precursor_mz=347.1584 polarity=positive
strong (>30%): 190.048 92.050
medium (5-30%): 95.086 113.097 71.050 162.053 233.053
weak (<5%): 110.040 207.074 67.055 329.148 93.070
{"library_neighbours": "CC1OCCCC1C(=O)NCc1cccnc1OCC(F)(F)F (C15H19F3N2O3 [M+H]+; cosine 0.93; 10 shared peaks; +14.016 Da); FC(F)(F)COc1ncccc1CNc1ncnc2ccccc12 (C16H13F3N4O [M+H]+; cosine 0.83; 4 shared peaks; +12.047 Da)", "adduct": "[M+H]+", "neutral_mass": "346.1504", "formula": "C16H21F3N2O3", "precursor_ion": "C16H22F3N2O3+", "smiles": "FC(F)(F)COc1ncccc1CNC(=O)C1CCCOC1CC", "instrument": "Bruker timsTOF Pro 2", "collision_energy": "40 eV", "ccs": "172.7"}
